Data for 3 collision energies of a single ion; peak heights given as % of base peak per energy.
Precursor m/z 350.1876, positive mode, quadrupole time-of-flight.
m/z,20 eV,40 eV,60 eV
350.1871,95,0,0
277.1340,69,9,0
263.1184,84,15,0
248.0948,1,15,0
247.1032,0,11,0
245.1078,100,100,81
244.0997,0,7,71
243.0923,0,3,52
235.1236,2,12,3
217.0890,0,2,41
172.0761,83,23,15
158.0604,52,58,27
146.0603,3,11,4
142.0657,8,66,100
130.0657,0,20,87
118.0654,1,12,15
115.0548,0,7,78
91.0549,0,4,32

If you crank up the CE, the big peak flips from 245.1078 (C17H13N2+) to 142.0657 (C10H8N+).
Question: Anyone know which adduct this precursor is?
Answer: [M+H]+
Question: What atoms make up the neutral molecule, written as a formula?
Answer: C21H23N3O2
Question: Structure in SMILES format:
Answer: COc1nc2ccccc2cc1CNc1cccc(CN(C)C(C)=O)c1
